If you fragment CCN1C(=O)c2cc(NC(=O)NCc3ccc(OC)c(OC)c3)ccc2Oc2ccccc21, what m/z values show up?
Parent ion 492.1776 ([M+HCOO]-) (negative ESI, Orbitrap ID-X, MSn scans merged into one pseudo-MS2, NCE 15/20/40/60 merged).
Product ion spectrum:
253.098 100
446.172 23
44.998 6
224.059 3
225.103 3
